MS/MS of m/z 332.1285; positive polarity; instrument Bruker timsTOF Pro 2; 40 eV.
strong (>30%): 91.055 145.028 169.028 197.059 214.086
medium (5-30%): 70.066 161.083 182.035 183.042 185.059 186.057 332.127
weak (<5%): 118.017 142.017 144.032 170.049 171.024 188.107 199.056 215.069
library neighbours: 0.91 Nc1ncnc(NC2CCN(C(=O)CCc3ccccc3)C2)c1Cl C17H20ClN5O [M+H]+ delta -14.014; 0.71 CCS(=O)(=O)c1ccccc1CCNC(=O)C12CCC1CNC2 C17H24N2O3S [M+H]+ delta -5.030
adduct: [M+H]+
formula: C16H18ClN5O
fragments: 214.086 C8H13ClN5+; 197.059 C8H10ClN4+; 169.028 C6H6ClN4+; 145.028 C4H6ClN4+; 91.055 C7H7+
smiles: Nc1ncnc(NC2CCN(C(=O)Cc3ccccc3)C2)c1Cl
name: 1-{3-[(6-amino-5-chloropyrimidin-4-yl)amino]pyrrolidin-1-yl}-2-phenylethan-1-one
